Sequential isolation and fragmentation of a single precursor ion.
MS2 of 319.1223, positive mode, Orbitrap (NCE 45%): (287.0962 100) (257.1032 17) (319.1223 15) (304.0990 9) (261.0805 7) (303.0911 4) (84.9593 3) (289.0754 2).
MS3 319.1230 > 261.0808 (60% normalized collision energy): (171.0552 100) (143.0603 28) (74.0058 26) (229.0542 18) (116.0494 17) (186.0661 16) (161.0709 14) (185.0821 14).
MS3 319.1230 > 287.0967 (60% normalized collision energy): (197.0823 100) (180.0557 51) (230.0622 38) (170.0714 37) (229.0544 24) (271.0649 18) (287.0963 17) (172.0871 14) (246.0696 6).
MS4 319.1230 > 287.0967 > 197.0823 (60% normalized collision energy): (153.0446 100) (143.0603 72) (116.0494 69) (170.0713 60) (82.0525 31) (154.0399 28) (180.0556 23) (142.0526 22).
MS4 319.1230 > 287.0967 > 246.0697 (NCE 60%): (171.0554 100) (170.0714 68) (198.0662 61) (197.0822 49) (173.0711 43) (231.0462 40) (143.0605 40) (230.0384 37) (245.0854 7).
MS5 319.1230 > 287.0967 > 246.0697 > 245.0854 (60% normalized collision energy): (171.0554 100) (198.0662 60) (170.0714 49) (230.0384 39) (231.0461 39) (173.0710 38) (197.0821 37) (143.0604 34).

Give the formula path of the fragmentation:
C15H19N4O2S+ -(C3H6O)-> C12H13N4OS+
C15H19N4O2S+ -(CH4O)-> C14H15N4OS+ -(C3H6OS)-> C11H9N4+
C15H19N4O2S+ -(CH4O)-> C14H15N4OS+ -(C2H3N)-> C12H12N3OS+
{"adduct": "[M+H]+", "formula": "C15H18N4O2S", "smiles": "N(c1cc(NC(C)=O)ccc1OC)c1nc(SC)ncc1C"}
